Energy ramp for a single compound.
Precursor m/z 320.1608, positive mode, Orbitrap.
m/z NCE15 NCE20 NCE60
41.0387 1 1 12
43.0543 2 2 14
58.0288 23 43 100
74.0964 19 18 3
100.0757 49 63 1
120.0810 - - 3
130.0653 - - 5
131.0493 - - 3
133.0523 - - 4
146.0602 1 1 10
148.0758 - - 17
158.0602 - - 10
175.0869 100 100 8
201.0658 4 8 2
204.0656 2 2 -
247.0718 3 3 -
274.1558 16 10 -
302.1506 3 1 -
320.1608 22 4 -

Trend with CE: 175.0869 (C10H11N2O+) dominant early, 58.0288 (C2H4NO+) dominant late.
By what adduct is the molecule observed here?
[M+H]+
Fragment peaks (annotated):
274.1558 C15H20N3O2+; 175.0869 C10H11N2O+; 148.0758 C9H10NO+; 100.0757 C5H10NO+; 74.0964 C4H12N+; 58.0288 C2H4NO+; 43.0543 C3H7+; 41.0387 C3H5+
Deduce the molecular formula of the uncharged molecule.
C16H21N3O4
Annotation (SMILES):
CC(C)N(C)C(=O)NC(Cc1c[nH]c2ccc(O)cc12)C(=O)O
